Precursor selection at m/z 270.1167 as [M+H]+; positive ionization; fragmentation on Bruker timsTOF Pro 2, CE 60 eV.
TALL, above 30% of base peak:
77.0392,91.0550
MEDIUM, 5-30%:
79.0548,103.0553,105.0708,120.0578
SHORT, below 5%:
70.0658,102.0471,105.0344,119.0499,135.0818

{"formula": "C13H19NO3S", "smiles": "COc1cc(S(=O)(=O)N2CCCC2)c(C)cc1C"}
